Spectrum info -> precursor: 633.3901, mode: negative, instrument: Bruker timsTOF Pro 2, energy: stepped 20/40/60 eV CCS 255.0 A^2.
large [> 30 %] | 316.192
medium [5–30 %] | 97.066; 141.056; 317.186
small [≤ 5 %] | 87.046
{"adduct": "[2M-H]-", "formula": "C19H27NO3", "precursor_ion": "C38H53N2O6-", "smiles": "CC(C)(CCC(=O)O)C(=O)N1CCC(Cc2ccccc2)CC1"}
